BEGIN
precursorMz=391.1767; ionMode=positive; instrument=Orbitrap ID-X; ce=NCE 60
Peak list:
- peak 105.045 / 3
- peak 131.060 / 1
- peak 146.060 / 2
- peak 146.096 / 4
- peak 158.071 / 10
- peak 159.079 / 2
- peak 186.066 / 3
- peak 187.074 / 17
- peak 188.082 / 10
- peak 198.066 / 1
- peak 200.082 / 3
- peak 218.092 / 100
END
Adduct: [M+H]+
Formula: C22H22N4O3
Rdbe: 14
Smiles: COCc1cc(=O)n(CC(=O)Nc2ccc3c(c2)CCC3)c(-c2ccncc2)n1
